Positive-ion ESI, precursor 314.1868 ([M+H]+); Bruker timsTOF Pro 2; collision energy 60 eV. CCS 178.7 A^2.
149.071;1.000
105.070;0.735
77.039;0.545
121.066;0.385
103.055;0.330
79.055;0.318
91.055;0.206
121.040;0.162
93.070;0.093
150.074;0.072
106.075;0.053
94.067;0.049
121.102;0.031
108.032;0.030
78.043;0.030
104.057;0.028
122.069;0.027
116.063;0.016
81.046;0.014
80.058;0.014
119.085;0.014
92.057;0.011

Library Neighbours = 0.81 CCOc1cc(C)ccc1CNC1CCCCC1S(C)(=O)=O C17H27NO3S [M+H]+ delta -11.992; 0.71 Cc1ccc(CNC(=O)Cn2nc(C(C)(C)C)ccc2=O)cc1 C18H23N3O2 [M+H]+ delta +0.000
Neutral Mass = 313.1790
Formula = C18H23N3O2
Fragments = 149.071 C8H9N2O+; 121.066 C8H9O+; 105.070 C8H9+; 103.055 C8H7+; 77.039 C6H5+
Diagnostic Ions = 91.055 = benzyl/tropylium, 77.039 = phenyl
Smiles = c1cc(CNC(=O)c2cnn3c2CCCC3)c(OCC)cc1C
